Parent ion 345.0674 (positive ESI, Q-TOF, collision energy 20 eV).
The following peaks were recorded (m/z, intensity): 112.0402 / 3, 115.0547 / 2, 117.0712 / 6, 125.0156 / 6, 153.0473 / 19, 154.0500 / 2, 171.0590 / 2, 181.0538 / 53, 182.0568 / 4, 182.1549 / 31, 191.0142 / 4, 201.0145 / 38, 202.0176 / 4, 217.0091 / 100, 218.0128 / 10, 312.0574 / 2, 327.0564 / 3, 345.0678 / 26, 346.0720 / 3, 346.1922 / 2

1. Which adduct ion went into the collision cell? [M+H]+
2. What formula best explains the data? C14H17ClN2O4S
3. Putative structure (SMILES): CC(C)c1ccc(Cl)c(S(=O)(=O)NC2CC(=O)N(C)C2=O)c1
